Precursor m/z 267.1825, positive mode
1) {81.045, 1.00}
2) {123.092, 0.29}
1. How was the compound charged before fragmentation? [M+H]+
2. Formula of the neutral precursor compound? C13H22N4O2
3. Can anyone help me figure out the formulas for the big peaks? 123.092 C7H11N2+, 81.045 C4H5N2+
4. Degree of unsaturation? 5
5. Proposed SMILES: CC1OCCN(Cc2ccn(C(C)C)n2)C1C(N)=O
6. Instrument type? Bruker timsTOF Pro 2
7. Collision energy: 40 eV
8. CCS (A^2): 161.3
